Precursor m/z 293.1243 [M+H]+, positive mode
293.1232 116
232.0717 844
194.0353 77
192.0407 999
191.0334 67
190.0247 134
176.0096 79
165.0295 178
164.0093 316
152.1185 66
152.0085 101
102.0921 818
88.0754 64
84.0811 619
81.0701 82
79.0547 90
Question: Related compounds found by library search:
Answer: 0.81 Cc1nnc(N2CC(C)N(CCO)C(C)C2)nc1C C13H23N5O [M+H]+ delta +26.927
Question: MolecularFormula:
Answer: C11H18F2N4OS
Question: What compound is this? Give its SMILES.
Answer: CC1CN(c2nnc(C(F)F)s2)CC(C)N1CCO
Question: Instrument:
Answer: Bruker timsTOF Pro 2
Question: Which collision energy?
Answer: 40 eV
Question: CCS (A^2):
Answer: 165.3
